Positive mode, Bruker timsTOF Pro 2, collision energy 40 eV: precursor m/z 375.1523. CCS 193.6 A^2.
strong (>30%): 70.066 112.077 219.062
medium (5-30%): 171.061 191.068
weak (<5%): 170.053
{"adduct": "[M+H]+", "candidate_formulas": "C11H22F3N6O3P (+1.9 ppm), C20H20F2N2O3 (+2.2 ppm), C15H29ClFO5P (+6.7 ppm), C10H24FN6O6P (-7.7 ppm), C12H21F3N4O6 (+9.9 ppm); 104 CHNOPSFCl formulas within 10 ppm", "formula": "C20H20F2N2O3", "precursor_ion": "C20H21F2N2O3+", "fragments": "219.062 C13H9F2O+, 191.068 C12H9F2+, 171.061 C12H8F+, 112.077 C6H10NO+, 70.066 C4H8N+", "smiles": "C(=O)(NCc1ccc(Oc2ccccc2F)c(F)c1)C1CCCN1C(C)=O"}
